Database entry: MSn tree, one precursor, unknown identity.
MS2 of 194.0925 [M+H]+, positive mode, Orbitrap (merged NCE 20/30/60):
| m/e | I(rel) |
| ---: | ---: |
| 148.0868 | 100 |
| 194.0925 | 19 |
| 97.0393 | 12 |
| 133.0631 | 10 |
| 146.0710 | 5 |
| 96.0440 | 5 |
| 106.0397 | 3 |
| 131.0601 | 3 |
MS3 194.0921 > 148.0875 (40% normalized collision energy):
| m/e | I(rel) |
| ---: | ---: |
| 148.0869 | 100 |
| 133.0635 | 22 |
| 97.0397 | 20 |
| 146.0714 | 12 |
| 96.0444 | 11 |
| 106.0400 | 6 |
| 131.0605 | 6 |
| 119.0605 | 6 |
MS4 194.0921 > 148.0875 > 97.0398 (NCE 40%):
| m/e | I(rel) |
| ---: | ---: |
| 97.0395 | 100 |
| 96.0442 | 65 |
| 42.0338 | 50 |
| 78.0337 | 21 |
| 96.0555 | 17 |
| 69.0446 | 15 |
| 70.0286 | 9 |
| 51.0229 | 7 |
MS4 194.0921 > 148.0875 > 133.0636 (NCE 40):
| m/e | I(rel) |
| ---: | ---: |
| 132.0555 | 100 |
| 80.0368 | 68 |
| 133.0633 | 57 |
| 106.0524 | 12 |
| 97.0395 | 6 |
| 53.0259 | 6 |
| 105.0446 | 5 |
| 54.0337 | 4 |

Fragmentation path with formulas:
C9H12N3O2+ -(CH2O2)-> C8H10N3+ -(CH3)-> C7H7N3+
- Which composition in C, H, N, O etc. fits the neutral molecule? C9H11N3O2
- Any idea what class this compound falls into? Organic acids and derivatives > Carboxylic acids and derivatives
- Any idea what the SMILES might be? O=C(O)C1CCCN1c1ncccn1
